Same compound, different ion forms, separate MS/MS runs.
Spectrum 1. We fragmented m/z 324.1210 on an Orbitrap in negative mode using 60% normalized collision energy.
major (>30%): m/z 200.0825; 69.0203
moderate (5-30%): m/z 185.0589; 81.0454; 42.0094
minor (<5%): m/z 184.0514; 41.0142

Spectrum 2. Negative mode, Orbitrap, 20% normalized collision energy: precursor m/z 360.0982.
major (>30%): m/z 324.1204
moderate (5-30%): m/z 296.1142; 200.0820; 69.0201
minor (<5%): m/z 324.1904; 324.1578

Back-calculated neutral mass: 325.1283 from 324.1210 as [M-H]-, 325.1288 from 360.0982 as [M+Cl]-.
formula: C15H15N7O2
fragments: from the [M+Cl]- precursor, 324.1204 C15H14N7O2-; 200.0820 C11H10N3O-; 69.0201 CHN4-
smiles: n1nncn1CCC(=O)Nc1ccc(C(=O)c2nccn2C)cc1
